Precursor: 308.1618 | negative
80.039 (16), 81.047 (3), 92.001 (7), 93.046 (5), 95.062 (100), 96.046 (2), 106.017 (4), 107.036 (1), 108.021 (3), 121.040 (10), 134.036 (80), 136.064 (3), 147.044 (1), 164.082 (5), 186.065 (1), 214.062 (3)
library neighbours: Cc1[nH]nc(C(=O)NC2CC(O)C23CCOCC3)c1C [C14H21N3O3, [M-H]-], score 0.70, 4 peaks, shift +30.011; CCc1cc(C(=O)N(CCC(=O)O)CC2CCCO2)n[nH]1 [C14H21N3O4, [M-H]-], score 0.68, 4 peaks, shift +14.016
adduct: [M-H]-
neutral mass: 309.1689
candidate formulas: C15H23N3O4 (+0.7 ppm), C8H20F5N7 (-3.1 ppm), C15H23F4NO (-8.1 ppm); 20 CHNOPSFCl formulas within 10 ppm
formula: C15H23N3O4
fragments: 164.082 C8H10N3O-, 136.064 C7H8N2O-, 134.036 C6H4N3O-, 121.040 C6H5N2O-, 95.062 C5H7N2-, 93.046 C5H5N2-, 81.047 C4H5N2-, 80.039 C4H4N2-
name: 1-(1,3-dimethyl-1H-pyrazole-4-amido)-3-ethoxy-2,2-dimethylcyclobutane-1-carboxylic acid
smiles: CCOC1CC(NC(=O)c2cn(C)nc2C)(C(=O)O)C1(C)C
instrument: Bruker timsTOF Pro 2
collision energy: 60 eV
ccs: 181.9
